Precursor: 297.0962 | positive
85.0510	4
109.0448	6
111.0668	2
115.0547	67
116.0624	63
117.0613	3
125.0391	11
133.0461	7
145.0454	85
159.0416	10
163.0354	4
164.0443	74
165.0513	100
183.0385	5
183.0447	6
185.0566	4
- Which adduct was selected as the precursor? [M+H]+
- Composition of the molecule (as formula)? C13H11F3N4O
- Report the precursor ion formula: C13H12F3N4O+
- Write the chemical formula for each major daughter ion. 165.0513 C10H7F2+; 159.0416 C8H6F3+; 125.0391 C10H5+; 115.0547 C9H7+; 109.0448 C7H6F+
- Proposed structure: O=C(Nc1nnc[nH]1)C1(c2cccc(C(F)(F)F)c2)CC1
- Which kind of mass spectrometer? Bruker timsTOF Pro 2
- Which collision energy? 60 eV
- CCS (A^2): 166.9
